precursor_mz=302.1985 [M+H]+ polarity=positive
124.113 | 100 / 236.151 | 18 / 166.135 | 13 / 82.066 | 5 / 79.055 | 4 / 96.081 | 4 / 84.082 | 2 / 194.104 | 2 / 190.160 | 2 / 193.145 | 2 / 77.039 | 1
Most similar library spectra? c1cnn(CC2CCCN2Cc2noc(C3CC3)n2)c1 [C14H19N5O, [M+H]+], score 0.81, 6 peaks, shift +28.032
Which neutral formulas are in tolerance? C13H24FN5O2 (-0.6 ppm), C16H23N5O (+3.2 ppm), C11H23F4N5 (+7.5 ppm); 10 CHNOPSFCl formulas within 10 ppm
Identify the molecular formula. C16H23N5O
Assign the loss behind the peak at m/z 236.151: C5H6
SMILES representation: NC(=O)c1ncn(C2CCCN(CC3CC4C=CC3C4)C2)n1
Which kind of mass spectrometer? Bruker timsTOF Pro 2
Which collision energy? 40 eV
CCS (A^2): 171.8
